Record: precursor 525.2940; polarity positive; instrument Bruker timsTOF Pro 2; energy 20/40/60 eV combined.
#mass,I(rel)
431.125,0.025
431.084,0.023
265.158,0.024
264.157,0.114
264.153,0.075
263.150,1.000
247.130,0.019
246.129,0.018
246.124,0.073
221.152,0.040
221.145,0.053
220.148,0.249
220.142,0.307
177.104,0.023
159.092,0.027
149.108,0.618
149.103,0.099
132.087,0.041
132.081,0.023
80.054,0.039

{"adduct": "[2M+H]+", "neutral_mass": "262.1430", "formula": "C13H18N4O2", "fragments": "263.150 C13H19N4O2+; 246.124 C13H16N3O2+; 149.108 C9H13N2+", "groups": "amide, urea, pyridine, pyrrolidine", "smiles": "c1ccc(C2CCCN2C(=O)C(C)NC(N)=O)cn1"}
